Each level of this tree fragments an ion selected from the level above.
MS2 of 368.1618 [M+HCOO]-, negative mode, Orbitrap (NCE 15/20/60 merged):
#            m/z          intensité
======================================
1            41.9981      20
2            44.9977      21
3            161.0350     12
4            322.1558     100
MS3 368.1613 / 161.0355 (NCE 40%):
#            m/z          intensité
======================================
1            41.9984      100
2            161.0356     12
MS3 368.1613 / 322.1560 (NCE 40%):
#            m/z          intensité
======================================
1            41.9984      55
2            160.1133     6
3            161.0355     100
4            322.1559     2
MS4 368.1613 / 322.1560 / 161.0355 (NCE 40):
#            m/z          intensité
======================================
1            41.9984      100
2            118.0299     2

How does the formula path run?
C20H22N3O4-, minus C12H17NO2 gives C8H5N2O2-
C20H22N3O4-, minus CH2O2 gives C19H20N3O2-, minus C11H15N gives C8H5N2O2-
- Neutral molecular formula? C19H21N3O2
- In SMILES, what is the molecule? CC1(C)CN(C(=O)Nc2cccc(C(N)=O)c2)C1c1ccccc1
